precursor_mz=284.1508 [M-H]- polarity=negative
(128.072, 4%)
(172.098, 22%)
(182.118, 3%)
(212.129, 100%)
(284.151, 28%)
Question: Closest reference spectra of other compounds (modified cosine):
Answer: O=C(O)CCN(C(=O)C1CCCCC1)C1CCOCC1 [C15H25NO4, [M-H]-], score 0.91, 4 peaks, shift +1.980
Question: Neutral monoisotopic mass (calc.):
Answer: 285.1576
Question: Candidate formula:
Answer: C14H23NO5
Question: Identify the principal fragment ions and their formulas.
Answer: 212.129 C11H18NO3-, 172.098 C8H14NO3-, 128.072 C6H10NO2-
Question: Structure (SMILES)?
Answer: O=C(O)CCN(CC1CCCO1)C(=O)C1CCCOC1
Question: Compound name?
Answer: 3-[1-(oxan-3-yl)-N-[(oxolan-2-yl)methyl]formamido]propanoic acid
Question: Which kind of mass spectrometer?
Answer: Bruker timsTOF Pro 2
Question: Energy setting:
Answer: 20 eV
Question: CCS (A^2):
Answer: 172.1
